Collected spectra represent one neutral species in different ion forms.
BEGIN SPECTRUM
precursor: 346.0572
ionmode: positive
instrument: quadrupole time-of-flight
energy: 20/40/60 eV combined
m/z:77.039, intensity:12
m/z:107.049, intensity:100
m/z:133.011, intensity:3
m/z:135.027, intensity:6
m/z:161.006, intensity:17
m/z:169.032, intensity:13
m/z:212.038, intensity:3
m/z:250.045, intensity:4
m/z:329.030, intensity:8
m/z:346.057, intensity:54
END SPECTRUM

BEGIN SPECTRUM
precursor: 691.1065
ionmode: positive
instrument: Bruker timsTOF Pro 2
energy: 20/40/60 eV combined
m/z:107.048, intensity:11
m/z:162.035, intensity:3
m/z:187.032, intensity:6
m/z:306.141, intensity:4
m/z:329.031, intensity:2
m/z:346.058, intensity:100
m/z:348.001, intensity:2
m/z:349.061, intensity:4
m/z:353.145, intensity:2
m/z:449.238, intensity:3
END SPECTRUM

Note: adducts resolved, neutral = 345.0499 from 346.0572 as [M+H]+; 345.0496 from 691.1065 as [2M+H]+.
Question: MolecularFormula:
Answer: C17H15NO3S2
Question: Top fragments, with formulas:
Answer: from the [M+H]+ precursor, 329.030 C17H13O3S2+, 169.032 C8H9O2S+, 161.006 C9H5OS+, 135.027 C8H7S+, 77.039 C6H5+
Question: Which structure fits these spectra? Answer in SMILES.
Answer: CS(=O)(=O)c1ccc(CNC(=O)c2csc3ccccc23)cc1
